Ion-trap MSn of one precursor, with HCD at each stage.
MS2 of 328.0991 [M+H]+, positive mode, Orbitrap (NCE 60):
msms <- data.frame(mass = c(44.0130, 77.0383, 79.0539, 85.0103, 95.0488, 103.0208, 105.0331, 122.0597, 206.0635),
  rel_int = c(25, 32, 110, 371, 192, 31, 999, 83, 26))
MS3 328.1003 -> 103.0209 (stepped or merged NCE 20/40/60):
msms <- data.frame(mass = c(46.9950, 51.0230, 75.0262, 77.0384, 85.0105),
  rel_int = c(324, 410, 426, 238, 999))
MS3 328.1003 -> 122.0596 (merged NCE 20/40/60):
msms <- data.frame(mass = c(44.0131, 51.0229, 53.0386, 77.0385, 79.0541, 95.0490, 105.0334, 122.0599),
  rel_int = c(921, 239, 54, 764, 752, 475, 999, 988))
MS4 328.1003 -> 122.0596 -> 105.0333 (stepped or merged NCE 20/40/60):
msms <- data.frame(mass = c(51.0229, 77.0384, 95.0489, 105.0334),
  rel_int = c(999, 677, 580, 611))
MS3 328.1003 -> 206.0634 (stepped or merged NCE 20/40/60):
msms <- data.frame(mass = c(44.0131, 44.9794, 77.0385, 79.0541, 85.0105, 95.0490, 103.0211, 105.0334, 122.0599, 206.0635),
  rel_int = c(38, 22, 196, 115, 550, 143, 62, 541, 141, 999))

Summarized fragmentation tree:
C18H18NO3S+ -(C14H11NO2)-> C4H7OS+
C18H18NO3S+ -(C11H10O2S)-> C7H8NO+ -(H3N)-> C7H5O+
C18H18NO3S+ -(C7H6O2)-> C11H12NOS+
What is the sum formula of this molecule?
C18H17NO3S
Predicted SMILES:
O=C(NC1CSCC1OC(=O)c1ccccc1)c1ccccc1
